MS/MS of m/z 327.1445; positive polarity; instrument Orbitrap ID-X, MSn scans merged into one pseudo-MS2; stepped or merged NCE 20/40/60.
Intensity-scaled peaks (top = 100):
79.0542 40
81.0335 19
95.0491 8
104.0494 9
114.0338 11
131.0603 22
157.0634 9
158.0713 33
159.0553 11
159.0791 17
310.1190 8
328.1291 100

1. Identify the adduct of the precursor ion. [M+H]+
2. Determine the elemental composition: C17H18N4O3
3. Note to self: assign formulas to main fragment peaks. 310.1190 C17H16N3O3+, 159.0791 C9H9N3+, 158.0713 C9H8N3+, 157.0634 C9H7N3+, 114.0338 C8H4N+, 104.0494 C7H6N+, 81.0335 C5H5O+, 79.0542 C6H7+
4. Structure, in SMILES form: NC(=O)c1ccn(-c2ccc(NC(=O)C3CC4CCC3O4)cc2)n1
